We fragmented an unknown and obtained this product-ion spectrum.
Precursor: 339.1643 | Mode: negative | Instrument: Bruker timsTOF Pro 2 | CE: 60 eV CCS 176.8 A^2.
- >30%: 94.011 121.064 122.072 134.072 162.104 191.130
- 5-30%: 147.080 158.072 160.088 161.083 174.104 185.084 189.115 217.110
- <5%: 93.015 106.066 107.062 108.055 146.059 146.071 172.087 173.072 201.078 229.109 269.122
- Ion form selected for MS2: [M-H]-
- Which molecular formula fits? C16H22F2N4O2
- Molecular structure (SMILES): C1(c2n[nH]c(C3CC3)n2)CCCN(C(=O)C(F)(F)C2(O)CCC2)C1
- Identify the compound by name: 1-[3-(5-cyclopropyl-1H-1,2,4-triazol-3-yl)piperidin-1-yl]-2,2-difluoro-2-(1-hydroxycyclobutyl)ethan-1-one
